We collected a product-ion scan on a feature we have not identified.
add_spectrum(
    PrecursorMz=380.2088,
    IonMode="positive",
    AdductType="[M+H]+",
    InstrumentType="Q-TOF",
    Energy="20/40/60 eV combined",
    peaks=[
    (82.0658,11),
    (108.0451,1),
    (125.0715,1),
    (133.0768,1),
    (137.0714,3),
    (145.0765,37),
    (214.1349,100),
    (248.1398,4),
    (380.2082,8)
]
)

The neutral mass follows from [M+H]+ as 380.2088 - 1.0073 = 379.2015 Da.
Formula: C21H25N5O2, +1.8 ppm, RDBE 12 (one of 42 candidates at 10 ppm).
Main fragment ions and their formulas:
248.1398 C13H18N3O2+, loss of C8H8N2
214.1349 C13H16N3+, loss of C8H10N2O2
145.0765 C9H9N2+, loss of C12H17N3O2
137.0714 C7H9N2O+, loss of C14H17N3O
82.0658 C5H8N+, loss of C16H18N4O2
Pretty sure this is CC(=O)NCc1cc(OC2CCN(Cc3nc4ccccc4n3C)C2)ccn1 - formula checks out as C21H25N5O2.
